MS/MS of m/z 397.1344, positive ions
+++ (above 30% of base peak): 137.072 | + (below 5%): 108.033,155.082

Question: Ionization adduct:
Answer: [M+H]+
Question: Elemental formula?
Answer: C17H21FN4O4S
Question: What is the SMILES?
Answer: Fc1ccc(NC(=O)c2cc(CCC)n[nH]2)cc1S(=O)(=O)N1CCOCC1
Question: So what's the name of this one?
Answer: N-[4-fluoro-3-(morpholine-4-sulfonyl)phenyl]-3-propyl-1H-pyrazole-5-carboxamide
Question: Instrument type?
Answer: Bruker timsTOF Pro 2
Question: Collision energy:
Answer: 40 eV
Question: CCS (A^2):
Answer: 201.1
